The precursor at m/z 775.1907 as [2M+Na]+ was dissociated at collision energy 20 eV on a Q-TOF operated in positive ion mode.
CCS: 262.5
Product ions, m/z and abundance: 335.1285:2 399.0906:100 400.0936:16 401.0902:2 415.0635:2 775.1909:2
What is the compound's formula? C17H17FN4O3S
